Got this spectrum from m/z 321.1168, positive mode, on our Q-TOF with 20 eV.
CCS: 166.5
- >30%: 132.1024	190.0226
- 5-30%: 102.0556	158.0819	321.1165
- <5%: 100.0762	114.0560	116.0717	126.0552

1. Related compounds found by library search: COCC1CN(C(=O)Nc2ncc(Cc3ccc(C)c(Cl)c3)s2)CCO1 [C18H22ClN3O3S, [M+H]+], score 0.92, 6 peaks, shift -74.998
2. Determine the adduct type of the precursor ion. [M+H]+
3. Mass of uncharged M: 320.1096
4. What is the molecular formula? C12H15F3N4O3
5. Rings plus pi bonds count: 6
6. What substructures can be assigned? methoxy; urea; morpholine; trifluoromethyl
7. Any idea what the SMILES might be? COCC1CN(C(=O)Nc2ccc(C(F)(F)F)nn2)CCO1
